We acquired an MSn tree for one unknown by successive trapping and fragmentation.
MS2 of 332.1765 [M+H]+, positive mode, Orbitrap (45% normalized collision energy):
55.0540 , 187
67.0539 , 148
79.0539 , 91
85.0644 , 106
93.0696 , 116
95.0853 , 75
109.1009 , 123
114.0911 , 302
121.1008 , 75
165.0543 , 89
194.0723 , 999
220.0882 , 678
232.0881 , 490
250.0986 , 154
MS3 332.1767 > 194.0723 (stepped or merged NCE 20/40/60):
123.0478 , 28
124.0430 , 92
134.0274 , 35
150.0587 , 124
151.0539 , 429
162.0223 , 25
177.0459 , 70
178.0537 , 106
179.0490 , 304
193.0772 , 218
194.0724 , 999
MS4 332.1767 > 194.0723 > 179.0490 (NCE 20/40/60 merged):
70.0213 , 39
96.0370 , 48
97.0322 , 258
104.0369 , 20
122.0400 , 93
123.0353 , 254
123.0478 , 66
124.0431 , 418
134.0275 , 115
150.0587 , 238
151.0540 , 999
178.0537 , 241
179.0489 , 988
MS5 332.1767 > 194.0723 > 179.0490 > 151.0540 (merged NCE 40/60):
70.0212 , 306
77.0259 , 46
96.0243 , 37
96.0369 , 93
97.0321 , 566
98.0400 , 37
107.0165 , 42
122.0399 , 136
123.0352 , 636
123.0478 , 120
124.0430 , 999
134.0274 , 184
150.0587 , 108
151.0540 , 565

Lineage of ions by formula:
C18H23FN3O2+ -(C9H14O)-> C9H9FN3O+ -(CH3)-> C8H6FN3O+ -(CO)-> C7H6FN3+
MolecularFormula: C18H22FN3O2. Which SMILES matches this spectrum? c1cc(OC)c(F)c2ncnc(NC3CCOC4(CCCC4)C3)c12.
